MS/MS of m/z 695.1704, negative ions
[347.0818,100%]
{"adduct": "[2M-H]-", "formula": "C15H16N4O4S", "instrument": "Bruker timsTOF Pro 2", "collision_energy": "20 eV", "ccs": "240.3"}
